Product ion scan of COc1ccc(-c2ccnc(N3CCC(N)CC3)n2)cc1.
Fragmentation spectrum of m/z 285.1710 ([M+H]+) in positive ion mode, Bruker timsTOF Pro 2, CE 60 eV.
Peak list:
185.071 100 C11H9N2O+
171.079 65
197.094 57
158.060 56
142.053 51 C9H6N2+
196.087 46 C12H10N3+
133.065 40
144.067 36 C9H8N2+
170.072 32 C10H8N3+
159.057 32
170.048 30 C10H6N2O+
143.060 28 C9H7N2+
214.097 26 C12H12N3O+
77.038 24 C6H5+
134.063 18
199.074 18 C11H9N3O+
143.037 14
224.119 14 C14H14N3+
118.041 13 C6H4N3+
210.103 13 C13H12N3+
Collision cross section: 170.4
